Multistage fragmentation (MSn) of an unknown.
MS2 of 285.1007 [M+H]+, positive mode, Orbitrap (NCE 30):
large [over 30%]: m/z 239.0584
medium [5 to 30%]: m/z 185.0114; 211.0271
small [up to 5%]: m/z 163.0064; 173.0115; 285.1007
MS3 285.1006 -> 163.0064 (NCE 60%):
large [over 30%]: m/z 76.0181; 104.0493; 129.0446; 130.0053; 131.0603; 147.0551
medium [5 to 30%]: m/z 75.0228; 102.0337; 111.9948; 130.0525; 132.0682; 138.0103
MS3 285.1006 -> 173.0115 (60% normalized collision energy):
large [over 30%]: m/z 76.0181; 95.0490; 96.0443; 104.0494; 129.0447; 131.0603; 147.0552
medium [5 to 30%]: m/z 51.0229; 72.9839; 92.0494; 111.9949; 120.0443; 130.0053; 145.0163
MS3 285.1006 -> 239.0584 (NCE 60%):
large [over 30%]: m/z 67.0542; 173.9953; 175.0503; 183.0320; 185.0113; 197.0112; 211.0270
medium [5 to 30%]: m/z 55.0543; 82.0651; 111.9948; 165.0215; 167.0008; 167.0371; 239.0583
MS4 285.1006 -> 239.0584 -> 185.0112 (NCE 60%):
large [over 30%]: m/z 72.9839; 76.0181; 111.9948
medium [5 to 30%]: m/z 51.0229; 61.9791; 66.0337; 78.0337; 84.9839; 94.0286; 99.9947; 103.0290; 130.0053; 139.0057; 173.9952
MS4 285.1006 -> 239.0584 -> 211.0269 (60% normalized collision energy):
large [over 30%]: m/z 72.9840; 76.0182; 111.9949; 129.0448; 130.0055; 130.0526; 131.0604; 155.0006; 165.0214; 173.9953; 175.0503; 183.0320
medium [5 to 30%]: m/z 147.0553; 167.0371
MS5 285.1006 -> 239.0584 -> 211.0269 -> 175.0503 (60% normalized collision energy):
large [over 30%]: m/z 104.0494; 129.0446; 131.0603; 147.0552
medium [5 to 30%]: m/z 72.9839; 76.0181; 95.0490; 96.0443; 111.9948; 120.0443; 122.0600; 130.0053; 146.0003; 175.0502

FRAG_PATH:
C13H18ClN2O3+ -(C5H14O3)-> C8H4ClN2+
C13H18ClN2O3+ -(C7H12O)-> C6H6ClN2O2+
C13H18ClN2O3+ -(C2H6O)-> C11H12ClN2O2+ -(C4H6)-> C7H6ClN2O2+
C13H18ClN2O3+ -(C2H6O)-> C11H12ClN2O2+ -(C2H4)-> C9H8ClN2O2+ -(ClH)-> C9H7N2O2+
Question: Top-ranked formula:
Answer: C13H17ClN2O3
Question: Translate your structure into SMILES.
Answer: CCOC1CCCN(c2ncc(C(=O)O)cc2Cl)C1
